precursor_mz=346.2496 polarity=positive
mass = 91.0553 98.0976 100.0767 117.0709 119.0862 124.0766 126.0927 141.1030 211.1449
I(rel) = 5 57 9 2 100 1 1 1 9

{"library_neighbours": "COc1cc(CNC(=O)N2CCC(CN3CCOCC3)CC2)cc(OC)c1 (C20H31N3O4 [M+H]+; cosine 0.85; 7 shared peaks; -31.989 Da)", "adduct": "[M+H]+", "formula": "C20H31N3O2", "fragments": "119.0862 C9H11+, 100.0767 C5H10NO+, 98.0976 C6H12N+", "smiles": "Cc1ccc(CNC(=O)N2CCC(CN3CCOCC3)CC2)c(C)c1", "instrument": "Bruker timsTOF Pro 2", "collision_energy": "40 eV", "ccs": "178.3"}
